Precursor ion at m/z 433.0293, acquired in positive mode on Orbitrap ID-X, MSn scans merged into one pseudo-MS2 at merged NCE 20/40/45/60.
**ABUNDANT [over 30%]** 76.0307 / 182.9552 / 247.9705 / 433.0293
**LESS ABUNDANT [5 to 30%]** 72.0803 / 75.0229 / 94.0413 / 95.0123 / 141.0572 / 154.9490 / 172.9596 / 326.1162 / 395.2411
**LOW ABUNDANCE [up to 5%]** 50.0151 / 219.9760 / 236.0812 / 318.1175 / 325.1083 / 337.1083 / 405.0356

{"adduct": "[M+H]+", "formula": "C21H13BrN4O2", "fragments": "337.1083 C21H13N4O+, 326.1162 C20H14N4O+, 325.1083 C20H13N4O+, 154.9490 C6H4Br+, 76.0307 C6H4+, 75.0229 C6H3+, 50.0151 C4H2+", "smiles": "O=c1c2cnn(-c3ccccc3)c2nc(-c2ccco2)n1-c1ccc(Br)cc1"}
